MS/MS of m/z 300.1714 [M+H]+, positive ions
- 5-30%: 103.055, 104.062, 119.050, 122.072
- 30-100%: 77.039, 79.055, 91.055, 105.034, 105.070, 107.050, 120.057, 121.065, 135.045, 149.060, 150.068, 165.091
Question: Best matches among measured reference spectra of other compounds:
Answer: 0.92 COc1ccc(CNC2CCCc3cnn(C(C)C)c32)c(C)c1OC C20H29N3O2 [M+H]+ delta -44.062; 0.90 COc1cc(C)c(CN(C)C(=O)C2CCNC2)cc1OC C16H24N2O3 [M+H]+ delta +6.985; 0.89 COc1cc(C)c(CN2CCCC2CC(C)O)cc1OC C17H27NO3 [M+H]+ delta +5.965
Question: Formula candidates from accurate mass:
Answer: C17H21N3O2 (+2.5 ppm), C12H21F4N3O (+6.8 ppm), C11H26ClN3O4 (+9.8 ppm); 22 CHNOPSFCl formulas within 10 ppm
Question: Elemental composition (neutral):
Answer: C17H21N3O2
Question: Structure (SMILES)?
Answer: COc1ccc(CNc2ncnc3c2CCC3)c(C)c1OC
Question: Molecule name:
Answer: N-[(3,4-dimethoxy-2-methylphenyl)methyl]-5H,6H,7H-cyclopenta[d]pyrimidin-4-amine
Question: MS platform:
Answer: Bruker timsTOF Pro 2
Question: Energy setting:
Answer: 60 eV
Question: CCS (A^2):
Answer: 179.6
